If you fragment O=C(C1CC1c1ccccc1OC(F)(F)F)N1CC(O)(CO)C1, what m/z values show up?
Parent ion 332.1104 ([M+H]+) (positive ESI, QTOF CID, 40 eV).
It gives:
- {82.0288, 61} (C4H4NO+)
- {104.0706, 43} (C4H10NO2+)
- {109.0449, 100}
- {115.0544, 1000} (C9H7+)
- {133.0454, 42}
- {135.0608, 130}
- {143.0496, 665} (C10H7O+)
- {144.0807, 62} (C10H10N+)
- {145.0450, 223}
- {145.0632, 49} (C10H9O+)
- {172.0763, 108}
- {201.0525, 235} (C10H8F3O+)
- {209.0411, 48} (C11H7F2O2+)
- {211.0371, 200} (C11H6F3O+)
- {229.0474, 429} (C11H8F3O2+)
- {239.0430, 148}
